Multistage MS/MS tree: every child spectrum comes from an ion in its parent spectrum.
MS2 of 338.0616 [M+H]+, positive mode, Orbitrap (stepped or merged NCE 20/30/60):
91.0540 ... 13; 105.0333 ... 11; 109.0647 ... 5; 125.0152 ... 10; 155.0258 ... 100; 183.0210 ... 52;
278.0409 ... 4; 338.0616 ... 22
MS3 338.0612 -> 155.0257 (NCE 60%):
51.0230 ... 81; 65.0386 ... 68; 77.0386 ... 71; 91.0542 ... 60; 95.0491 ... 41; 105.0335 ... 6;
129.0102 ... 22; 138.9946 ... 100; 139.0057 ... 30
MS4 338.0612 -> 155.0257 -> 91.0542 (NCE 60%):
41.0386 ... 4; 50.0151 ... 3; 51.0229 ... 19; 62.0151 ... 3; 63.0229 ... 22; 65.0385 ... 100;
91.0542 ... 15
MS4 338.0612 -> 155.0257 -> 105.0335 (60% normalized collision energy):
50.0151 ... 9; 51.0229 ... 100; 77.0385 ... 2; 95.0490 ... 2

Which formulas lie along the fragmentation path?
C16H17ClNO3S+ -(C8H9NO2S)-> C8H8ClO+ -(CHClO)-> C7H7+
C16H17ClNO3S+ -(C8H9NO2S)-> C8H8ClO+ -(CH3Cl)-> C7H5O+
MolecularFormula:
C16H16ClNO3S
What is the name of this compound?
clopidogrel thiolactone
SMILES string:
S1C(=O)C=C2CN(C(C(=O)OC)c3ccccc3Cl)CCC12
